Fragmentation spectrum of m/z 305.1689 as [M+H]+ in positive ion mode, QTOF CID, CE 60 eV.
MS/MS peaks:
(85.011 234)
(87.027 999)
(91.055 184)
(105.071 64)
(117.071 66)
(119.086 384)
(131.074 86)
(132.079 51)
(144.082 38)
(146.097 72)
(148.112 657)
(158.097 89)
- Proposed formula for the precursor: C17H25N2OS+
- What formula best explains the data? C17H24N2OS
- Functional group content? lactam, secondary amine, thioether, benzene ring
- What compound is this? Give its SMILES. Cc1cc(C)c(N2CCC(NC3CCSC3)C2=O)c(C)c1
